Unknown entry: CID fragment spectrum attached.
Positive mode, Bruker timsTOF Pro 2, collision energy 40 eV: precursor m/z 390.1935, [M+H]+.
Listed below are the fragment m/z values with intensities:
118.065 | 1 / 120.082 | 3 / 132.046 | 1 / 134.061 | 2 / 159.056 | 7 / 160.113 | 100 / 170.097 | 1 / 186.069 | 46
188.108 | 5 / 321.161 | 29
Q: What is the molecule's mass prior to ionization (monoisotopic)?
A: 389.1852
Q: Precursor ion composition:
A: C22H24N5O2+
Q: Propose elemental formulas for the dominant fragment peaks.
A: 321.161 C20H21N2O2+, 160.113 C11H14N+, 159.056 C9H7N2O+
Q: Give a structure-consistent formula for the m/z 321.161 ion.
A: C20H21N2O2+
Q: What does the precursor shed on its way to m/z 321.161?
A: C2H3N3
Q: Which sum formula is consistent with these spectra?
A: C22H23N5O2
Q: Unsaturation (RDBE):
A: 14
Q: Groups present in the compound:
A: amide; lactam; benzene ring
Q: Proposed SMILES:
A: Cc1ccc(N2CCCC(NC(=O)c3ccccc3Cn3cncn3)C2=O)cc1
